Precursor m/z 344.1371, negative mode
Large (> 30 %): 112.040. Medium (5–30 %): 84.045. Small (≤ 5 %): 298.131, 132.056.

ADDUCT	[M+HCOO]-
FORMULA	C15H17N5O2
FRAGMENTS	112.040 C5H6NO2-, 84.045 C4H6NO-
SMILES	CNC(=O)C1CC(=O)N(C2CN(c3cccc(C#N)n3)C2)C1
INSTRUMENT	Bruker timsTOF Pro 2
COLLISION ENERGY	stepped 20/40/60 eV
CCS	195.1
